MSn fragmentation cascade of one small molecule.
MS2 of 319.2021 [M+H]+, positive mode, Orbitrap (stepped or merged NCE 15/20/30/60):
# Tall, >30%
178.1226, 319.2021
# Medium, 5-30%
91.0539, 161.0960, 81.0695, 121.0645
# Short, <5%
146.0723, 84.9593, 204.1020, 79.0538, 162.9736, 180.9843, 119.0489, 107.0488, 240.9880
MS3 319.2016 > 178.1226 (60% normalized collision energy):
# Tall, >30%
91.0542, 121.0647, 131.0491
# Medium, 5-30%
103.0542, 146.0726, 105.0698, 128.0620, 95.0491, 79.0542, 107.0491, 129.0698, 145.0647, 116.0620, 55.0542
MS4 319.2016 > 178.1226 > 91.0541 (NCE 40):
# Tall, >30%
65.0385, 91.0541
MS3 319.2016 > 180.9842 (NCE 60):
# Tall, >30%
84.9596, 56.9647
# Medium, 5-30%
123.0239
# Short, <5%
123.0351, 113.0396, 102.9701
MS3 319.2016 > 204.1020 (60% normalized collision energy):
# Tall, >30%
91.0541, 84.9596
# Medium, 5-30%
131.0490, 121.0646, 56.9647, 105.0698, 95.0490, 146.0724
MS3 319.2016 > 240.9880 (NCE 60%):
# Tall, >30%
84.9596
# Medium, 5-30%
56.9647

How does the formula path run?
C18H27N2O3+ -(C7H11NO2)-> C11H16NO+ -(C4H9NO)-> C7H7+
C18H27N2O3+ -(C6H13NO)-> C12H14NO2+
Q: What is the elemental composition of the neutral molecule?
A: C18H26N2O3
Q: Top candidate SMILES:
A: COc1ccccc1C1CCN(C(=O)NC2CCC(O)CC2)C1
